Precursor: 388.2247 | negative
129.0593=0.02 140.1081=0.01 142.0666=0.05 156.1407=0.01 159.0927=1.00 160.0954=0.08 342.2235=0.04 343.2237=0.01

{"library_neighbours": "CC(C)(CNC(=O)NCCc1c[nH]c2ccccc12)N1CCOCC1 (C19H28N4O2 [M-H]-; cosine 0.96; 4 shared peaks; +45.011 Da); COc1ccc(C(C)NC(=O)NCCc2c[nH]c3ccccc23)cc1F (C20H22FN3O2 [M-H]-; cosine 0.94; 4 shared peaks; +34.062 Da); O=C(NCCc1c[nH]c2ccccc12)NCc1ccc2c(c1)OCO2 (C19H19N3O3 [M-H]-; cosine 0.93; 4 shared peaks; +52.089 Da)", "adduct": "[M+HCOO]-", "formula": "C20H29N3O2", "fragments": "159.0927 C10H11N2-; 142.0666 C10H8N-", "smiles": "CC(O)(CNC(=O)NCCc1c[nH]c2ccccc12)C1CCCCC1", "instrument": "Bruker timsTOF Pro 2", "collision_energy": "40 eV", "ccs": "193.5"}
